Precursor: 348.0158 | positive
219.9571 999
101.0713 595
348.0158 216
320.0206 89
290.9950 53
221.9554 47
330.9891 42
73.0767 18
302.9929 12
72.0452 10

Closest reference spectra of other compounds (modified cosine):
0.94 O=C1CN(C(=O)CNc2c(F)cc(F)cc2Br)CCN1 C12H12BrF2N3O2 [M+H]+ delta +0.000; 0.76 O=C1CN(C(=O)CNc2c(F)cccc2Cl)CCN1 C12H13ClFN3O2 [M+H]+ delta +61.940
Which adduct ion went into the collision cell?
[M+H]+
MONOISOTOPIC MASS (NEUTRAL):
347.0081
Elemental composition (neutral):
C12H12BrF2N3O2
What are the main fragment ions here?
330.9891 C12H10BrF2N2O2+, 320.0206 C11H13BrF2N3O+, 290.9950 C10H10BrF2N2O+, 219.9571 C7H5BrF2N+, 101.0713 C4H9N2O+
Structure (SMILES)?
O=C1CN(C(=O)CNc2cc(Br)c(F)cc2F)CCN1
MS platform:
Bruker timsTOF Pro 2
Energy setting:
20 eV
CCS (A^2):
171.3
